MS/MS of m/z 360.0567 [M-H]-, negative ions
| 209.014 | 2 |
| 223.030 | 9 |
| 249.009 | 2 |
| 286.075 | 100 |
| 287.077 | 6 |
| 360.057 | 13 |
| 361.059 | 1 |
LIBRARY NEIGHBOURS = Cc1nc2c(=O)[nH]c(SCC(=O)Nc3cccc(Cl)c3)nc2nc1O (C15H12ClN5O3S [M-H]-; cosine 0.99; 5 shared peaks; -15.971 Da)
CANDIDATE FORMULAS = C15H12FN5O3S (-1.4 ppm), C15H15N5O2S2 (-7.6 ppm), C11H18ClF2N3O4S (-9.7 ppm); 123 CHNOPSFCl formulas within 10 ppm
FORMULA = C15H12FN5O3S
FRAGMENTS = 223.030 C8H7N4O2S-
SMILES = Cc1nc2c(=O)[nH]c(SCC(=O)Nc3ccc(F)cc3)nc2nc1O
NAME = N-(4-fluorophenyl)-2-[(7-hydroxy-6-methyl-4-oxo-3,4-dihydropteridin-2-yl)sulfanyl]acetamide
INSTRUMENT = Bruker timsTOF Pro 2
COLLISION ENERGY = 20 eV
CCS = 180.0
